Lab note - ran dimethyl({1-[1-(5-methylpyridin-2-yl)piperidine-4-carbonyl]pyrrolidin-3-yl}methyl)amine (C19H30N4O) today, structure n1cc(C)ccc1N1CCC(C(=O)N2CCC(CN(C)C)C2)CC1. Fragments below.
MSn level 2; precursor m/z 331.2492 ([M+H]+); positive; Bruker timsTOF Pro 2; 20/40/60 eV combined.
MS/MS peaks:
big peaks [above 30% of base peak]: 121.0771	203.1191	331.2495. mid-size peaks [5-30%]: 92.0505	147.0933	173.1084	175.1243	185.1087. small peaks [below 5%]: 109.0771	159.0932.
Collision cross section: 186.1
